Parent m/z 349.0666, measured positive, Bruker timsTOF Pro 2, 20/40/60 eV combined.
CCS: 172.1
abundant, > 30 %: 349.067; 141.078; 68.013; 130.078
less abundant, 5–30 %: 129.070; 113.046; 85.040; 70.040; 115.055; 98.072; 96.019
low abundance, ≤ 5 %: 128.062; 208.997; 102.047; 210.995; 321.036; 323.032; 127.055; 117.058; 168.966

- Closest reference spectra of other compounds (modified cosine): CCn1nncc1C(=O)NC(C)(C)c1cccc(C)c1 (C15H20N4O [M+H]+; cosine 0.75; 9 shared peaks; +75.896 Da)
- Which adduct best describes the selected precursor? [M+H]+
- Deduce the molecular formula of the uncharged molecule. C15H17BrN4O
- Output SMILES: N(C(=O)c1cnnn1CC)C1(c2ccccc2Br)CCC1
